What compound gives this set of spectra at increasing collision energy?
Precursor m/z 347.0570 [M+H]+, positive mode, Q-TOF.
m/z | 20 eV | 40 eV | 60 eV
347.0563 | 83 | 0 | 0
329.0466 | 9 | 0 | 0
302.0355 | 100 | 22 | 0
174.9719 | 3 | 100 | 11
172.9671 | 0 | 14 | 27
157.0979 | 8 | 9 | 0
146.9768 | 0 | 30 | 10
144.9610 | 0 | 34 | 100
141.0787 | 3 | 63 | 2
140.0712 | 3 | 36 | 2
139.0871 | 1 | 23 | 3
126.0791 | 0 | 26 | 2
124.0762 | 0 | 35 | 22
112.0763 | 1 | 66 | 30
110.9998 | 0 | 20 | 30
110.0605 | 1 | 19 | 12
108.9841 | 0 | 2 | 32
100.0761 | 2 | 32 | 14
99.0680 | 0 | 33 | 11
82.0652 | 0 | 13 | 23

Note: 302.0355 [C13H14Cl2NO3+] is the top peak at low CE, replaced by 144.9610 [C6H3Cl2+] once the energy is high.
{"formula": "C14H16Cl2N2O4", "smiles": "NC(=O)C1(O)CCCN(C(=O)COc2ccc(Cl)c(Cl)c2)C1"}
